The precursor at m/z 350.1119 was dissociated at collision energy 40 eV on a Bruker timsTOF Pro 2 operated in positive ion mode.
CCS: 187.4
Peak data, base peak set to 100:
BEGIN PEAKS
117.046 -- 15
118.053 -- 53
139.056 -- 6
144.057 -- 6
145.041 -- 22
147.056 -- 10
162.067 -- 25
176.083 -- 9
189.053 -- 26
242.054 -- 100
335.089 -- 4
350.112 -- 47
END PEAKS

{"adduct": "[M+H]+", "formula": "C17H14F3N3O2", "smiles": "COc1ccc(C(NC(=O)c2ccc3nccn3c2)C(F)(F)F)cc1"}
